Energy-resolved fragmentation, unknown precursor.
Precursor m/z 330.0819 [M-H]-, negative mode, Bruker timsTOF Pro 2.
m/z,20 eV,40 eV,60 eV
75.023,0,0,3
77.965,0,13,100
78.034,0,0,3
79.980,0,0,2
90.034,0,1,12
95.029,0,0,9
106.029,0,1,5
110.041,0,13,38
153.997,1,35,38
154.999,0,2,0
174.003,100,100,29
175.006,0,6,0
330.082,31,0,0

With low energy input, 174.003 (C6H5FNO2S-) is the prominent product ion; with high energy input, 77.965 (NO2S-) is.
Product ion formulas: 174.003 C6H5FNO2S-; 153.997 C6H4NO2S-; 90.034 C6H4N-; 77.965 NO2S-. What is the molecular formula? C14H18FNO5S. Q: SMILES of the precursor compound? O=C(O)C(CNS(=O)(=O)c1ccccc1F)C1CCOCC1.
